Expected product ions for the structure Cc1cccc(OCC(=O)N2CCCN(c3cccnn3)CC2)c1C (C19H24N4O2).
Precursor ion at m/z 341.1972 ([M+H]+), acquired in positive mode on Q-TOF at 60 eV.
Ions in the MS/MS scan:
[77.0382,29] <C6H5+>
[79.0538,32] <C6H7+>
[96.0556,34] <C4H6N3+>
[97.0760,24] <C5H9N2+>
[105.0697,100] <C8H9+>
[107.0602,25] <C6H7N2+>
[108.0557,74] <C5H6N3+>
[120.0557,49] <C6H6N3+>
[122.0715,91] <C6H8N3+>
[134.0715,96] <C7H8N3+>
[135.0792,42] <C9H11O+>
[136.0868,45] <C7H10N3+>
